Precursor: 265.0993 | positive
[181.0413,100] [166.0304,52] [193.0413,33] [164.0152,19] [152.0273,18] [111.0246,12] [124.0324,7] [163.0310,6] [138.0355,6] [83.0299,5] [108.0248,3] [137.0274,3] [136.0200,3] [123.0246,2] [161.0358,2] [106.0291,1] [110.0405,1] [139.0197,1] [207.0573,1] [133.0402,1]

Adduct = [M+H]+
Candidate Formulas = C13H13FN2O3 (+3.8 ppm), C7H15F3N2O5 (-4.9 ppm), C21H12 (-7.1 ppm), C8H13F5N2O2 (+8.7 ppm); 25 CHNOPSFCl formulas within 10 ppm
Formula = C13H13FN2O3
Precursor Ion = C13H14FN2O3+
Fragments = 193.0413 C9H6FN2O2+; 181.0413 C8H6FN2O2+; 164.0152 C8H3FNO2+
Smiles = O=c1c2c(F)ccc(O)c2cnn1C1CCOCC1
Instrument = Bruker timsTOF Pro 2
Collision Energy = 40 eV
